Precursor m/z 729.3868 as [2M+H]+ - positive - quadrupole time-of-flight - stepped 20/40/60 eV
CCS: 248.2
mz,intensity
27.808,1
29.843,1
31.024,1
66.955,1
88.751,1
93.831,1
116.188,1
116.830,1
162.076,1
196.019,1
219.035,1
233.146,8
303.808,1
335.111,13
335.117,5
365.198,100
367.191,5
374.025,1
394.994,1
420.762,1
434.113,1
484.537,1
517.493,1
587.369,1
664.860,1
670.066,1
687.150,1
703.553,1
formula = C21H24N4O2
fragments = 365.198 C21H25N4O2+
smiles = C1CC1c1ncncc1C(=O)NC1CCN(C(=O)CCc2ccccc2)C1
